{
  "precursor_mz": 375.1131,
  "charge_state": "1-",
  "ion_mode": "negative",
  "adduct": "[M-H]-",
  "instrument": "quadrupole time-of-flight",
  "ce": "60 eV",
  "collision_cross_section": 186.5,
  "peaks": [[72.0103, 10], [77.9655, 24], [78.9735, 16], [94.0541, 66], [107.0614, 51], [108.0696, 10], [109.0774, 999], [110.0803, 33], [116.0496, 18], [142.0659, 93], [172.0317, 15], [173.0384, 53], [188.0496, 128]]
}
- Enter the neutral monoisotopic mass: 376.1205
- Ion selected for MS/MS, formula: C17H19N4O4S-
- Which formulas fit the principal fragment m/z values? 188.0496 C6H10N3O2S-, 173.0384 C6H9N2O2S-, 109.0774 C6H9N2-, 107.0614 C6H7N2-, 94.0541 C5H6N2-
- Which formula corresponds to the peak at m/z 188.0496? C6H10N3O2S-
- Loss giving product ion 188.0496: C11H9NO2
- Empirical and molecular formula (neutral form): C17H20N4O4S
- Index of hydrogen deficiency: 10
- Key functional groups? carboxylic acid; sulfonamide; benzene ring; indole; pyrazole
- Canonical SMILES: c1(S(=O)(=O)NC(Cc2c[nH]c3ccccc23)C(=O)O)c(C)nn(C)c1C
